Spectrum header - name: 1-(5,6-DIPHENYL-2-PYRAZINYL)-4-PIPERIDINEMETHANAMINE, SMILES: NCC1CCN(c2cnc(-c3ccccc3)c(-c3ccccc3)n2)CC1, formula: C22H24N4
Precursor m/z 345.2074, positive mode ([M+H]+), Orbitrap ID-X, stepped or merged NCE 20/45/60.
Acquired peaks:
|Product m/z|Relative intensity|annotation|
|---|---|---|
|55.0541|5|C4H7+|
|70.0649|6|C4H8N+|
|96.0805|4|C6H10N+|
|98.0962|23|C6H12N+|
|128.0493|4||
|204.0807|12||
|221.1073|6|C15H13N2+|
|231.0917|5|C16H11N2+|
|233.1073|8|C16H13N2+|
|260.1180|17|C17H14N3+|
|274.1339|7|C18H16N3+|
|283.1231|5|C20H15N2+|
|298.1341|8|C20H16N3+|
|299.1431|6||
|328.1807|82|C22H22N3+|
|345.2066|100|C22H25N4+|
